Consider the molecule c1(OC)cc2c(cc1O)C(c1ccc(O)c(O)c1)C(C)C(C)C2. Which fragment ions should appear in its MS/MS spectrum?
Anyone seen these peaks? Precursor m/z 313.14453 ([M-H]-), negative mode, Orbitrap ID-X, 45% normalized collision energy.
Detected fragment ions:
Large (over 30%): 241.04962, 109.02943
Medium (5 to 30%): 313.14236, 298.11926, 297.11136, 242.05744, 193.08641, 173.06053
